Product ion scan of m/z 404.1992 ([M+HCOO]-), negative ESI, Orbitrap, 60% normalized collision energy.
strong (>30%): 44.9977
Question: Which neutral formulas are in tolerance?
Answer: C20H26FN3O2 (+0.3 ppm), C10H24F3N9O2 (+1.4 ppm), C17H27F2N3O3 (-2.9 ppm); 20 CHNOPSFCl formulas within 5 ppm
Question: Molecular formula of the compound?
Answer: C20H26FN3O2
Question: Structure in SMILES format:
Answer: O=C(NCC1(c2ccc(F)cc2)CC1)NC1CCN(C(=O)C2CC2)CC1
